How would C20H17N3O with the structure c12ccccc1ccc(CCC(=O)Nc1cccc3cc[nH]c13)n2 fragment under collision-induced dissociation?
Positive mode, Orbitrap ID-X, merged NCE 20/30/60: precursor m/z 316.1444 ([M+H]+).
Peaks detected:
Strong [over 30%]: 156.081 [C11H10N+], 184.076 [C12H10NO+]
Medium [5 to 30%]: 128.050 [C9H6N+], 146.060, 316.145 [C20H18N3O+]
Weak [up to 5%]: 160.076
